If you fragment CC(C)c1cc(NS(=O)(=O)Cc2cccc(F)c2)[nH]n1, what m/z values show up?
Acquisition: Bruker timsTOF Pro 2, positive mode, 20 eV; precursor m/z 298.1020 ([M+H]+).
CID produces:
strong (>30%): 172.055 234.141 298.103 [C13H17FN3O2S+]
medium (5-30%): 109.045 [C7H6F+]
weak (<5%): 125.095 130.007 [C3H4N3OS+] 174.051 192.093
